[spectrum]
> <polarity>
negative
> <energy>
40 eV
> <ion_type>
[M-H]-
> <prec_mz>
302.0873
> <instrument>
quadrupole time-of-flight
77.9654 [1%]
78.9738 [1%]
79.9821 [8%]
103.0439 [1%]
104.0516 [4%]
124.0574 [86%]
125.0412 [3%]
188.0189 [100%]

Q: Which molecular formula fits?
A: C13H18FNO4S
Q: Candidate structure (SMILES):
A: Cc1cc(F)cc(S(=O)(=O)NCC(C(=O)O)C(C)C)c1
